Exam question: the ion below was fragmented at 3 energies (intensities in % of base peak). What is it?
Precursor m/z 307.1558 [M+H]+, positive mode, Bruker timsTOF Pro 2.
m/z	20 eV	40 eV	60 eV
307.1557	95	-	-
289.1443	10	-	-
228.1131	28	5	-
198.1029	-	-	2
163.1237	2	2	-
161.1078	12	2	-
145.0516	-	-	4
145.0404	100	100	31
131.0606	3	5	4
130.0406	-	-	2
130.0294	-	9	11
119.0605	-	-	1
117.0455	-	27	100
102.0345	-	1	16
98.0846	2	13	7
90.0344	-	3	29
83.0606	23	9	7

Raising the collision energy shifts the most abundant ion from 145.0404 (C8H5N2O+) to 117.0455 (C7H5N2+).
Which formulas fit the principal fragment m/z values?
289.1443 C18H17N4+, 161.1078 C10H13N2+, 145.0404 C8H5N2O+, 130.0294 C8H4NO+, 117.0455 C7H5N2+, 102.0345 C7H4N+, 90.0344 C6H4N+
Empirical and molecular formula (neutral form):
C18H18N4O
SMILES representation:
O=C(Nc1ccccc1N1CCCC1)c1ccc2[nH]cnc2c1
